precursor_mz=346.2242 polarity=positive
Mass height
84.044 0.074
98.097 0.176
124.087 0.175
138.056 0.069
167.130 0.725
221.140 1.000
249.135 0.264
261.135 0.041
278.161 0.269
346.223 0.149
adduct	[M+H]+
formula	C18H27N5O2
groups	amide, lactam
smiles	O=C(C1CC(=O)N(C2CCCC2)C1)N1CCn2c(nnc2C(C)C)C1
instrument	Bruker timsTOF Pro 2
collision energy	40 eV
ccs	184.6
